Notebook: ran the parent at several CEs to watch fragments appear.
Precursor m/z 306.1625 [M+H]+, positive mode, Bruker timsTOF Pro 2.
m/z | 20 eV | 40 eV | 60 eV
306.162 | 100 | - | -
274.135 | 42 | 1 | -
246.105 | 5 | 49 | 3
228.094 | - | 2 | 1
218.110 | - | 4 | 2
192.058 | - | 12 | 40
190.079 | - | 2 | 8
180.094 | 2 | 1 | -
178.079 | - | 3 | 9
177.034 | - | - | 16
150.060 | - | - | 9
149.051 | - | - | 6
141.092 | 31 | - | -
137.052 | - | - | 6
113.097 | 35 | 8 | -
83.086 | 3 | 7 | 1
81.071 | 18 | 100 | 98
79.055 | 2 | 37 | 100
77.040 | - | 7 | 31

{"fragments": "274.135 C15H17FN3O+; 246.105 C13H13FN3O+; 192.058 C9H7FN3O+; 141.092 C8H13O2+; 113.097 C7H13O+; 81.071 C6H9+", "formula": "C16H20FN3O2", "smiles": "n1c(NC(=O)C2(CCOC)CCC2)n(C)c2ccc(F)cc12"}
